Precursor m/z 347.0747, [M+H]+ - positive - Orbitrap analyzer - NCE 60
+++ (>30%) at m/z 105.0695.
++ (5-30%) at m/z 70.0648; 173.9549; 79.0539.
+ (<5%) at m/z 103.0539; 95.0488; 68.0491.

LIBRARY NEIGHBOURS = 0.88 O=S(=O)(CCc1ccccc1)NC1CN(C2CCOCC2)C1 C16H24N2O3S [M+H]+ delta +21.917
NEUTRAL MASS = 346.0681
FORMULA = C17H19BrN2O
PRECURSOR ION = C17H20BrN2O+
SMILES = CC(c1ccccc1)N1CCC(Oc2ccncc2Br)C1
NAME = 3-bromo-4-{[1-(1-phenylethyl)pyrrolidin-3-yl]oxy}pyridine
